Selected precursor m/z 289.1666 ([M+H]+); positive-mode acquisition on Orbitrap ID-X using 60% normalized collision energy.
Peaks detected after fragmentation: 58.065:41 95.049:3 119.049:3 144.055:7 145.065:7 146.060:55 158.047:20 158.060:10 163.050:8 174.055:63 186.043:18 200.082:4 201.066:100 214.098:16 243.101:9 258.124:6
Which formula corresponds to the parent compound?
C15H20N4O2
What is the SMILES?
CNCCN(C)C(=O)c1cn[nH]c1-c1ccc(OC)cc1
